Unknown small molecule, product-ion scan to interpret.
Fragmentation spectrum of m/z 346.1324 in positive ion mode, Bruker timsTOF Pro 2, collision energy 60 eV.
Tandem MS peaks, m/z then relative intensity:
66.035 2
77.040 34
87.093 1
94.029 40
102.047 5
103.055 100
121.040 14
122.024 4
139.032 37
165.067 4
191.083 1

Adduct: [M+H]+
Formula: C18H20ClN3O2
Smiles: CC(c1ccc(Cl)cc1)N1CCN(C(=O)c2cccc(=O)[nH]2)CC1
